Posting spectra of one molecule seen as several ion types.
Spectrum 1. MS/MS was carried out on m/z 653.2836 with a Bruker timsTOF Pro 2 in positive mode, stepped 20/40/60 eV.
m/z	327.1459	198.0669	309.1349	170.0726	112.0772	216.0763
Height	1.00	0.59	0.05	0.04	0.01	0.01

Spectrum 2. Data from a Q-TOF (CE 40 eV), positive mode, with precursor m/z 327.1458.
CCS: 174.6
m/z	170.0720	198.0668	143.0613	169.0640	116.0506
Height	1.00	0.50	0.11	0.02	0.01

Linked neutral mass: 326.1382 from 653.2836 as [2M+H]+; 326.1385 from 327.1458 as [M+H]+
Formula: C17H18N4O3
Fragments: from the [M+H]+ precursor, 198.0668 C11H8N3O+, 170.0720 C10H8N3+, 143.0613 C9H7N2+
Smiles: O=C(O)C1CCCN(C(=O)c2cccc(Nc3cnccn3)c2)C1
